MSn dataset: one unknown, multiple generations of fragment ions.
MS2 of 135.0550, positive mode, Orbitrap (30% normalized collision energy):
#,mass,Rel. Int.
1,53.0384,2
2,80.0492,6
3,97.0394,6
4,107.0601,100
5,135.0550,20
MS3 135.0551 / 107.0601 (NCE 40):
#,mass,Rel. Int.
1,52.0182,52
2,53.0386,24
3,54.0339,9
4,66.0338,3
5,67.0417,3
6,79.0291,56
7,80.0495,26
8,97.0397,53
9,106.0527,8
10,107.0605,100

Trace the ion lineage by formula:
C7H7N2O+, minus CO gives C6H7N2+
1. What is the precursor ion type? [M+H-H2O]+
2. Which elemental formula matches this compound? C7H8N2O2
3. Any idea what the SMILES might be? O=C(O)CCc1cnccn1
4. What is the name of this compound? 3-(Pyrazin-2-yl)propanoic acid
